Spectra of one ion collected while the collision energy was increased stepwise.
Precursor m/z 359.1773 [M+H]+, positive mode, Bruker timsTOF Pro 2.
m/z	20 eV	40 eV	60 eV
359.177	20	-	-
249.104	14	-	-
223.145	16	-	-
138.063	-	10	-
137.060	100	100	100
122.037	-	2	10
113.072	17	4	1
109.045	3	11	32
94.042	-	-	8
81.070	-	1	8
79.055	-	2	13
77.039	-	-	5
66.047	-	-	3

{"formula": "C20H23FN2O3", "smiles": "CCc1cc(C)c(C(=O)N2CCN(C(=O)Cc3ccccc3F)CC2)o1"}
